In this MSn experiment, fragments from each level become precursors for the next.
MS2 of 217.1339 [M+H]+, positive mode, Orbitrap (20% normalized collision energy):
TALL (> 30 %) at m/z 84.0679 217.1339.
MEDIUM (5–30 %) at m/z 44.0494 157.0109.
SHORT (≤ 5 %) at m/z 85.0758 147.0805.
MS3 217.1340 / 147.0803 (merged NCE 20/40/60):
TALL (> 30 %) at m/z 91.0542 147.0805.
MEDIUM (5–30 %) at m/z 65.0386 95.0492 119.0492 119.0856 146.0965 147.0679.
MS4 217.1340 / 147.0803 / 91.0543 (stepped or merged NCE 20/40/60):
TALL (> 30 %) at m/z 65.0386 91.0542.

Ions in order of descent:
C13H17N2O+, minus C3H6N2 gives C10H11O+, minus C3H4O gives C7H7+
Q: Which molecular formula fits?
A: C13H16N2O
Q: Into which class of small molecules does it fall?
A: Benzenoids / Phenol ethers
Q: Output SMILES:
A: C1(c2ccccc2OCC2=NCCN2)CC1
Q: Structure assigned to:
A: cirazoline
